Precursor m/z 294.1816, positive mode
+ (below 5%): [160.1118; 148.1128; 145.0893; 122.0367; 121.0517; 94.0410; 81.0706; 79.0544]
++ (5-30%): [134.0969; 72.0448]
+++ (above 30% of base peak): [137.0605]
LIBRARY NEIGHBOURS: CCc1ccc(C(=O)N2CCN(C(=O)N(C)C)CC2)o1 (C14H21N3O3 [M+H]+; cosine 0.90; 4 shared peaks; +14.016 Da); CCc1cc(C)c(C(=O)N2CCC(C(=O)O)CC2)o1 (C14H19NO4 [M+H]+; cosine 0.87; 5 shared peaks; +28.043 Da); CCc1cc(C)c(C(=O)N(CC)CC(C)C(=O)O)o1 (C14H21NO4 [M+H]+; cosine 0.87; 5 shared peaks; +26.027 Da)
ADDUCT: [M+H]+
FORMULA: C15H23N3O3
FRAGMENTS: 137.0605 C8H9O2+, 134.0969 C9H12N+, 72.0448 C3H6NO+
SMILES: c1(CC)cc(C)c(C(=O)N2CCN(C(=O)N(C)C)CC2)o1
INSTRUMENT: Bruker timsTOF Pro 2
COLLISION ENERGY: 40 eV
CCS: 165.6
